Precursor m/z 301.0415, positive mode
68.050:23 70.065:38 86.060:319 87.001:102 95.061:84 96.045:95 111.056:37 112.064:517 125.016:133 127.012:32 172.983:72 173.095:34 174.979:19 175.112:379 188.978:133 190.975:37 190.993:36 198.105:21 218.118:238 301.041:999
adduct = [M+H]+
formula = C12H13ClN2O3S
smiles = Cc1ccc(S(=O)(=O)Nc2onc(C)c2C)cc1Cl
name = 3-chloro-N-(3,4-dimethyl-1,2-oxazol-5-yl)-4-methylbenzene-1-sulfonamide
instrument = Bruker timsTOF Pro 2
collision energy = 20 eV
ccs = 168.8
